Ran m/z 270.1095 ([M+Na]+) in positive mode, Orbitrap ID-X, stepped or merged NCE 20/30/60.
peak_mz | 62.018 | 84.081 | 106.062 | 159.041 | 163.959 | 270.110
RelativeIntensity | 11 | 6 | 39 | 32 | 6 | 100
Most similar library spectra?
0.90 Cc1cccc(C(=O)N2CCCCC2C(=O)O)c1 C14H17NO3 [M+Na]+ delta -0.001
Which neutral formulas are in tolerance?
C9H18ClN5O (+1.2 ppm), C12H19F2NS (-1.4 ppm), C8H18N5O2P (+1.9 ppm), C14H17NO3 (-2.3 ppm), C7H14FN7O2 (+4.0 ppm); 6 CHNOPSFCl formulas within 5 ppm
Which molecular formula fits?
C14H17NO3
What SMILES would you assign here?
c1cccc(C(=O)N2CCCCC2C(=O)O)c1C
What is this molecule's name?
1-(2-METHYLBENZOYL)PIPERIDINE-2-CARBOXYLIC ACID
